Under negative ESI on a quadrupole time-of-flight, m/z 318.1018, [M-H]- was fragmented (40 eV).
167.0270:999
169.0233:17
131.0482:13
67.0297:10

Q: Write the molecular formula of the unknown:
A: C16H18ClN3O2
Q: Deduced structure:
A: O=C(NCCCn1cccn1)C1COc2ccc(Cl)cc2C1
